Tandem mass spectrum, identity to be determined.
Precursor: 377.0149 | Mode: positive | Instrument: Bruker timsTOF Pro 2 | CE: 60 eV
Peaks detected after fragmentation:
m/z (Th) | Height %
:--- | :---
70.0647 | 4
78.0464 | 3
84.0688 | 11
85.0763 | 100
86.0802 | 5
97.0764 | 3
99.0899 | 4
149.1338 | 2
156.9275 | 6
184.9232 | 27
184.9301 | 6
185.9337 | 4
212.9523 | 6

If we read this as [M+H]+, the neutral should be 377.0149 - 1.0073 = 376.0076 Da.
The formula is C13H17BrN2O4S (-4.3 ppm, RDBE 6).
Annotated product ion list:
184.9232 C6H2BrO2+, loss of C7H16N2O2S
156.9275 C5H2BrO+, loss of C8H16N2O3S
85.0763 C4H9N2+, loss of C9H9BrO4S
84.0688 C4H8N2+, loss of C9H10BrO4S
70.0647 C4H8N+, loss of C9H10BrNO4S
The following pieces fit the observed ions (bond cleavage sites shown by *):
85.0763 *C1CN(*)CCN1
84.0688 *C1CN(*)CCN1
The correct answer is 1-[(7-bromo-2,3-dihydro-1,4-benzodioxin-6-yl)sulfonyl]-3-methylpiperazine, C13H17BrN2O4S, SMILES CC1CN(S(=O)(=O)c2cc3c(cc2Br)OCCO3)CCN1.
